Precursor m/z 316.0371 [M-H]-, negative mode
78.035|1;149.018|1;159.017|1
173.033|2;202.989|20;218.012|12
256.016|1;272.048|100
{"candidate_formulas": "C10H13ClN5O3P (-0.2 ppm), C12H10F3N3O2S (-0.6 ppm), C7H13F5NO5P (-2.4 ppm), C17H8ClN5 (-7.7 ppm), C8H6F3N9S (+7.8 ppm); 73 CHNOPSFCl formulas within 10 ppm", "formula": "C12H10F3N3O2S", "fragments": "272.048 C11H9F3N3S-", "rdbe": "8", "smiles": "Cc1sc(C=Cc2cc(C(F)(F)F)nn2C)nc1C(=O)O", "name": "5-methyl-2-{2-[1-methyl-3-(trifluoromethyl)-1H-pyrazol-5-yl]ethenyl}-1,3-thiazole-4-carboxylic acid", "instrument": "Bruker timsTOF Pro 2", "collision_energy": "stepped 20/40/60 eV", "ccs": "190.4"}
